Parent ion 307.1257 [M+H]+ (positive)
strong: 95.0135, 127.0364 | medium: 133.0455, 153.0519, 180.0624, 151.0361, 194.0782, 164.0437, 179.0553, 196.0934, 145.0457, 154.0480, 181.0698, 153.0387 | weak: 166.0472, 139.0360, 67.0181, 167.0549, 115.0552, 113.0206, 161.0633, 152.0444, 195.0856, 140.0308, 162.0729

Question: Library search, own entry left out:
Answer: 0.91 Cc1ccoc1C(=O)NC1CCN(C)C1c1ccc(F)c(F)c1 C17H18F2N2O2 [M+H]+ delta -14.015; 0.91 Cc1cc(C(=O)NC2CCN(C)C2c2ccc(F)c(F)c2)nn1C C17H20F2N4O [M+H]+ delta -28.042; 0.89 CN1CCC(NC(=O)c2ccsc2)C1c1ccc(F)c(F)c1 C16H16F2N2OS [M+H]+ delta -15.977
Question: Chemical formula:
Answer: C16H16F2N2O2
Question: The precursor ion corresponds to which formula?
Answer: C16H17F2N2O2+
Question: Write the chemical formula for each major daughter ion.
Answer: 194.0782 C11H10F2N+; 180.0624 C10H8F2N+; 179.0553 C10H7F2N+; 164.0437 C10H6F2+; 153.0519 C9H7F2+; 151.0361 C9H5F2+; 127.0364 C7H5F2+; 95.0135 C5H3O2+
Question: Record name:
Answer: N-[2-(3,4-difluorophenyl)-1-methylpyrrolidin-3-yl]furan-3-carboxamide
Question: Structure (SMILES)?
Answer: CN1CCC(NC(=O)c2ccoc2)C1c1ccc(F)c(F)c1
Question: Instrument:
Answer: Bruker timsTOF Pro 2
Question: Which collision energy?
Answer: 60 eV
Question: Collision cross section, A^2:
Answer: 169.3
